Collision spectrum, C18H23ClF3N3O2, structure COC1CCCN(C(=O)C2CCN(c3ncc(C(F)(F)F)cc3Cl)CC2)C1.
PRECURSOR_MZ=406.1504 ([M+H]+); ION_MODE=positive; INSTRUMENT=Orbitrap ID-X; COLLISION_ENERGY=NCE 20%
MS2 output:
406.151 = 100 "C18H24ClF3N3O2+"
291.051 = 93 "C12H11ClF3N2O+"
263.056 = 9 "C11H11ClF3N2+"
138.994 = 15
116.107 = 20 "C6H14NO+"
